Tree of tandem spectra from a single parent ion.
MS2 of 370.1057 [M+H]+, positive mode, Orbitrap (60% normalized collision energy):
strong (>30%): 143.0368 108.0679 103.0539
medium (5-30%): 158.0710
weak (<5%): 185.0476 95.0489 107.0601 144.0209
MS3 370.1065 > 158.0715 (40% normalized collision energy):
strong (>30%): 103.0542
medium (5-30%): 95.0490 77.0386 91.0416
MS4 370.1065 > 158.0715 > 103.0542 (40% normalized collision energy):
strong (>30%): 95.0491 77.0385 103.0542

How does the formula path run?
C18H17ClN5O2+ -(C9H9ClN2O2)-> C9H8N3+ -(CHN3)-> C8H7+
formula	C18H16ClN5O2
smiles	CC(=O)Nc1cc(NC(=O)Cc2cnn(-c3ccccc3)n2)ccc1Cl
